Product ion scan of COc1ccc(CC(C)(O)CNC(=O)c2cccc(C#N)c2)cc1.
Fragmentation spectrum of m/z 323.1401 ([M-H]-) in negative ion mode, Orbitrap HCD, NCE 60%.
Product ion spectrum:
picco 106.042 int. 41 = C7H6O- | picco 102.034 int. 100 = C7H4N- | picco 98.024 int. 71 = C4H4NO2- | picco 70.029 int. 61 = C3H4NO- | picco 41.998 int. 17 = CNO-.
